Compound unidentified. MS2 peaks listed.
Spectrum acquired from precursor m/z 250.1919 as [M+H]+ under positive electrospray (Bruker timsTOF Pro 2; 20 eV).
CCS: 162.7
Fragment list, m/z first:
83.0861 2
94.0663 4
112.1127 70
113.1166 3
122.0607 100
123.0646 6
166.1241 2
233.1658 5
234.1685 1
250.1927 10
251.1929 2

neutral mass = 249.1841
precursor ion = C14H24N3O+
fragments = 233.1658 C14H21N2O+, 122.0607 C7H8NO+, 112.1127 C7H14N+, 94.0663 C6H8N+
neutral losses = H3N (ammonia) to 233.1658
formula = C14H23N3O
rdbe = 5
groups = secondary amine
smiles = CC1CCNCCC1NCc1cnc(C2CC2)o1
